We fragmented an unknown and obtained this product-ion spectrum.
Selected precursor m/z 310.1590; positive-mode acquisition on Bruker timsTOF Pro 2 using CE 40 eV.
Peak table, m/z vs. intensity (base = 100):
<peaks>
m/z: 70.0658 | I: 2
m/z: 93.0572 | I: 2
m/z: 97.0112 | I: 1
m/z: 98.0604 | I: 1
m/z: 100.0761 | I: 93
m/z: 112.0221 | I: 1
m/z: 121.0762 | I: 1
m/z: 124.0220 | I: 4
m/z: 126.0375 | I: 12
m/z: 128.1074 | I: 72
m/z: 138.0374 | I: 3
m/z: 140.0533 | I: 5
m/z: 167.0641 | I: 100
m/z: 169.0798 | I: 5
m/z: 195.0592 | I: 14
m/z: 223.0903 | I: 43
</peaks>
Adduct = [M+H]+
Formula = C15H23N3O2S
Name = 4-[3-(morpholin-4-yl)propyl]-1-(thiophen-2-yl)piperazin-2-one
Smiles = C1CN(CCCN2CCN(c3cccs3)C(=O)C2)CCO1
